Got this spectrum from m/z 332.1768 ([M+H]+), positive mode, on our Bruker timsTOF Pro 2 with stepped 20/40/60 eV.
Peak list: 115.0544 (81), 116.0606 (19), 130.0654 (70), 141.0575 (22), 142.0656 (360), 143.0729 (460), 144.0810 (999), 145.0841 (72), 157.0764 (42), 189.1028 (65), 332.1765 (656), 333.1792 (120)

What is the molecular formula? C21H21N3O. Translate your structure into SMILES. c12cccc(CN(C)C3CCN(c4ccccc4)C3=O)c1ccnc2. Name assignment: 3-{[(isoquinolin-5-yl)methyl](methyl)amino}-1-phenylpyrrolidin-2-one.
